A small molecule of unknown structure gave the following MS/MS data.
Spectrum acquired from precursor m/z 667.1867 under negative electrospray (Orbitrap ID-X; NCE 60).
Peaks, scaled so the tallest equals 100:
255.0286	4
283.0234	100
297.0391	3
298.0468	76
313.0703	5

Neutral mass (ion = [M+HCOO]-): 667.1867 - 44.9982 = 622.1885 Da.
484 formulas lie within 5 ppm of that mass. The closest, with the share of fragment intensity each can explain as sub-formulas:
C31H40Cl2F4S2 +0.1 ppm, 100%
C26H26N10O9 +0.1 ppm, 100%
C29H34O15 -2.0 ppm, 100%
Tie-break: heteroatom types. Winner C29H34O15 (-2.0 ppm, RDBE 13); runner-up C26H26N10O9 needs more element kinds.
Reading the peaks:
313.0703 C17H13O6-, loss of C13H22O11
298.0468 C16H10O6-, loss of C14H25O11
What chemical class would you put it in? Flavonoid glycosides
Which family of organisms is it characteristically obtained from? Asteraceae
What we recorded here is Pectolinarin, with formula C29H34O15 and SMILES OC1C(C)OC(OCC2OC(Oc3cc4oc(-c5ccc(OC)cc5)cc(=O)c4c(O)c3OC)C(O)C(O)C2O)C(O)C1O.
